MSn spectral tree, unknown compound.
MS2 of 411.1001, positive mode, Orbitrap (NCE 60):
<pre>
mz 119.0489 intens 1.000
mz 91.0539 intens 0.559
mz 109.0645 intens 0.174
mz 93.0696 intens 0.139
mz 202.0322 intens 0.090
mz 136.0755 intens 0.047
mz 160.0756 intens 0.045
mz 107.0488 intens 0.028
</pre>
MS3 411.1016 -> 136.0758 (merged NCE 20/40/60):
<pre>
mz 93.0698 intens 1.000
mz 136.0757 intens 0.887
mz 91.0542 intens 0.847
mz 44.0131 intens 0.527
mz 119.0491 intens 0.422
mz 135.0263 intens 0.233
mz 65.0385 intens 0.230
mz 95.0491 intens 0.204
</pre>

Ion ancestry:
C21H19N2O5S+ -(C13H9NO4S)-> C8H10NO+
1. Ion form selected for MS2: [M+H]+
2. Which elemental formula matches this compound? C21H18N2O5S
3. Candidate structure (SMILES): COc1ccc(-c2ccc(C(=O)O)o2)c(NC(=S)NC(=O)c2ccccc2C)c1
